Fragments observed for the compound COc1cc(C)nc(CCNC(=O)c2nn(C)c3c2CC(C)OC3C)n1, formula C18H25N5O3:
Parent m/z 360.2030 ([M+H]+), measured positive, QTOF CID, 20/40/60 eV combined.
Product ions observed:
360.203 (43) C18H26N5O3+
210.125 (3) C10H16N3O2+
193.098 (16) C10H13N2O2+
151.088 (100) C8H11N2O+
149.072 (14) C8H9N2O+
119.061 (2) C7H7N2+
